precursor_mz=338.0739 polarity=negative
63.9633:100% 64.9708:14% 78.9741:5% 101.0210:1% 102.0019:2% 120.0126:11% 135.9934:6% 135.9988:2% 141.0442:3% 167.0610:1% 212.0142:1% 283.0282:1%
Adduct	[M-H]-
Neutral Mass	339.0808
Formula	C15H18ClN3O2S
Fragments	120.0126 C3H6NO2S-, 78.9741 HNO2S-, 64.9708 HO2S-, 63.9633 O2S-
Smiles	N#Cc1cc(Cl)ccc1CN1CCC(S(=O)(=O)NC2CC2)C1
Instrument	Bruker timsTOF Pro 2
Collision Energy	60 eV
Ccs	178.5
